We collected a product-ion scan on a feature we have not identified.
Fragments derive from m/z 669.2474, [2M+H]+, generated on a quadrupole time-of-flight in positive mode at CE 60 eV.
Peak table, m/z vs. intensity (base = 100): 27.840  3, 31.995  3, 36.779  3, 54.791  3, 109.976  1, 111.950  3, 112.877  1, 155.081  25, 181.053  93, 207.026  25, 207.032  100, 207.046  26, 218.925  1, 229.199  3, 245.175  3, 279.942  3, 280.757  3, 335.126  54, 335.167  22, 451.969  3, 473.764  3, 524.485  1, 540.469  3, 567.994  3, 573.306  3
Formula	C16H19ClN4O2
Smiles	CCc1nc2ccc(Cl)cn2c1C(=O)NCC1CCCC(=O)N1
Name	6-chloro-2-ethyl-N-{[(2R)-6-oxopiperidin-2-yl]methyl}imidazo[1,2-a]pyridine-3-carboxamide
